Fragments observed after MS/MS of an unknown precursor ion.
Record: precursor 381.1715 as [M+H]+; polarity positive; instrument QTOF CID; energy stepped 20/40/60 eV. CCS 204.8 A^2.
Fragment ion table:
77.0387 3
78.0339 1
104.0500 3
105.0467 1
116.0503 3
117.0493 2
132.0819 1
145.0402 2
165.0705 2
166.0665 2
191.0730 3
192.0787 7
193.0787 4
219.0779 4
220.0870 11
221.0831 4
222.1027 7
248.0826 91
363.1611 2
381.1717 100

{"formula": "C24H20N4O", "rdbe": "17", "groups": "amide, benzene ring, pyridine, pyrazole", "smiles": "O=C(Nc1ccc2c(c1)CCC2)c1cn(-c2ccccc2)nc1-c1cccnc1", "name": "N-(2,3-dihydro-1H-inden-5-yl)-1-phenyl-3-(pyridin-3-yl)-1H-pyrazole-4-carboxamide"}
